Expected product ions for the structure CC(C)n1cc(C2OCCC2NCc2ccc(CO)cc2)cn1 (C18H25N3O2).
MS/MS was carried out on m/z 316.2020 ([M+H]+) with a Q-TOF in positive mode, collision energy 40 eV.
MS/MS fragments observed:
{"Mz": [77.039, 91.055, 93.070, 105.071, 118.066, 121.065, 123.092, 170.097],
 "RelativeIntensity": [52, 82, 100, 12, 12, 93, 7, 7],
 "assignment": ["C6H5+", "C7H7+", "C7H9+", "C8H9+", "C8H8N+", "C8H9O+", "C7H11N2+", "C12H12N+"]}
Collision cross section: 186.7
